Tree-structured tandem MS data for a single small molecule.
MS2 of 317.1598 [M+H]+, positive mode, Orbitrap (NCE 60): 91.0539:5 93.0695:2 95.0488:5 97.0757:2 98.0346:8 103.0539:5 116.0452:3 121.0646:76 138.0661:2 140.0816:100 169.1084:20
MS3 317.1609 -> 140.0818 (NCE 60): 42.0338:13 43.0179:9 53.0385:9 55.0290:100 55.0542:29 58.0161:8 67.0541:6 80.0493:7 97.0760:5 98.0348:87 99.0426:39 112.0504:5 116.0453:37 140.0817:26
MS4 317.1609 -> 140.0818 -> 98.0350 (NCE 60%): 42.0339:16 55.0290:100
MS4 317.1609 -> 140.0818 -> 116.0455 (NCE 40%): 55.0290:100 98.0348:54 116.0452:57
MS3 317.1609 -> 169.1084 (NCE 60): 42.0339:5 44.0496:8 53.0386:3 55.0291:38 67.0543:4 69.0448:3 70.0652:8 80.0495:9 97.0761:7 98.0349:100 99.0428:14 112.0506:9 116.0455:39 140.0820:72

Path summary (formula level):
C16H21N4O3+ -(C10H11NO2)-> C6H10N3O+ -(C3H6)-> C3H4N3O+
C16H21N4O3+ -(C9H8O2)-> C7H13N4O+
Formula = C16H20N4O3
Smiles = Cc1ccc(CC(=O)N2CCCC(c3n[nH]c(=O)[nH]3)C2)cc1O
